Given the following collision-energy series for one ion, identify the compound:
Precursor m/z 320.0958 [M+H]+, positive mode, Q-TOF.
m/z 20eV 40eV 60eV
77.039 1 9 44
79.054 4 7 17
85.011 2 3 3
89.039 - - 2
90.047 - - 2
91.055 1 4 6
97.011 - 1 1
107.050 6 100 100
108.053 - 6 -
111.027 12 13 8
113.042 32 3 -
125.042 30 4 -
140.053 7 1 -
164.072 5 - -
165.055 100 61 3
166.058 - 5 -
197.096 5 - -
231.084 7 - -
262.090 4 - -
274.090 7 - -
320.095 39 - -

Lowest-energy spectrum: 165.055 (C9H9O3+) on top. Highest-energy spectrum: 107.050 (C7H7O+) on top.
{"formula": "C16H17NO4S", "smiles": "CC(C(=O)NCc1cccc(OCC(=O)O)c1)c1cccs1", "name": "2-(3-{[2-(thiophen-2-yl)propanamido]methyl}phenoxy)acetic acid"}
